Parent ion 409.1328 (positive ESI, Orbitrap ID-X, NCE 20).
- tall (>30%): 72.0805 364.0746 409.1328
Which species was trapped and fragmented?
[M+H]+
Formula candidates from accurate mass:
C21H20N4O3S (-0.2 ppm), C17H23ClF2N2O5 (-2.0 ppm), C19H25N2O4PS (-4.3 ppm); 95 CHNOPSFCl formulas within 5 ppm
Which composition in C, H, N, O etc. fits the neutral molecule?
C21H20N4O3S
Which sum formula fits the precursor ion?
C21H21N4O3S+
Structural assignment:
N#Cc1ccc(C(=O)N(CCN(C)C)c2nc3cc4c(cc3s2)OCCO4)cc1
